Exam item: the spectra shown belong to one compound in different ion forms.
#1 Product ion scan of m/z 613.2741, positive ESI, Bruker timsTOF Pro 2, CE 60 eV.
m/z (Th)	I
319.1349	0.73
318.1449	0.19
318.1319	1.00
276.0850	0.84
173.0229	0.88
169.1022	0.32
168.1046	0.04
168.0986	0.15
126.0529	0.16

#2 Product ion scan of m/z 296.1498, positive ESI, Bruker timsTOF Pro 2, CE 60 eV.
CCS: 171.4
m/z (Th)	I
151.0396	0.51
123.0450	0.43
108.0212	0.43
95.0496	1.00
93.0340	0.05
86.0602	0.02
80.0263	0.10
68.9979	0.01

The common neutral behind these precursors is 295.1424 from 613.2741 as [2M+Na]+; 295.1425 from 296.1498 as [M+H]+.
Formula	C15H21NO5
Fragments	from the [2M+Na]+ precursor, 318.1319 C15H21NNaO5+; 276.0850 C12H15NNaO5+; 173.0229 C10H5O3+; 168.0986 C7H15NNaO2+; 126.0529 C4H9NNaO2+
Smiles	COc1ccc(O)c(C(=O)NCC(C)C(=O)OC(C)C)c1
Name	propan-2-yl 3-[(2-hydroxy-5-methoxyphenyl)formamido]-2-methylpropanoate
